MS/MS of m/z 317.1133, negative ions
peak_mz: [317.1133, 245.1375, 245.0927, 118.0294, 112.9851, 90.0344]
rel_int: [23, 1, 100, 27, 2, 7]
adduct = [M-H]-
formula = C16H18N2O5
smiles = C(=O)(c1nccc2occc12)N(CCC(=O)O)C1CCOCC1
instrument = Orbitrap ID-X
collision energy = NCE 20/30/60 merged
